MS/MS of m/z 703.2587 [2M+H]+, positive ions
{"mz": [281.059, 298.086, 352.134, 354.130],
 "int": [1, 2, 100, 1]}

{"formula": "C16H21N3O4S", "instrument": "Bruker timsTOF Pro 2", "collision_energy": "20 eV", "ccs": "258.3"}
